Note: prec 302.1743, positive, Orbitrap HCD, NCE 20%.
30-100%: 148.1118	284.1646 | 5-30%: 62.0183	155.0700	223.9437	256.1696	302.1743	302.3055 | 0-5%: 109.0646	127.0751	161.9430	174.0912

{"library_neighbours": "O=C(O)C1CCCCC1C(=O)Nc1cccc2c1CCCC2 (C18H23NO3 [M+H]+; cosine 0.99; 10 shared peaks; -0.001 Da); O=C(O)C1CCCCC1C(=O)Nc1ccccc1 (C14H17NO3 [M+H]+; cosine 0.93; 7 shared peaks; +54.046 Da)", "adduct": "[M+H]+", "candidate_formulas": "C13H23F4NO2 (+1.8 ppm), C16H25F2NS (-1.8 ppm), C18H23NO3 (-2.6 ppm), C11H20FN7O2 (+2.6 ppm), C9H25FN5O3P (-2.9 ppm); 10 CHNOPSFCl formulas within 5 ppm", "formula": "C18H23NO3", "fragments": "284.1646 C18H22NO2+; 155.0700 C8H11O3+; 148.1118 C10H14N+", "smiles": "O=C(O)C1CCCCC1C(=O)Nc1ccc2c(c1)CCCC2", "name": "2-(5,6,7,8-tetrahydronaphthalen-2-ylcarbamoyl)cyclohexanecarboxylic acid"}
